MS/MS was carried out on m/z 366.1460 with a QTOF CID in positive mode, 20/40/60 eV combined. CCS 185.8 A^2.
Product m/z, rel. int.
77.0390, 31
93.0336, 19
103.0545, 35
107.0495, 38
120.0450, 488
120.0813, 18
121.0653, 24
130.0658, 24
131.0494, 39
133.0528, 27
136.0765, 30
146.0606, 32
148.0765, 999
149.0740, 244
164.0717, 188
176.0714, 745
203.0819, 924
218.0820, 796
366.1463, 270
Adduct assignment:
[M+H]+
Give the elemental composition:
C20H19N3O4
Predicted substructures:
lactam; methoxy; benzene ring
Assigned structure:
COc1cccc(-c2noc(CCN3C(=O)C(C)Oc4ccccc43)n2)c1
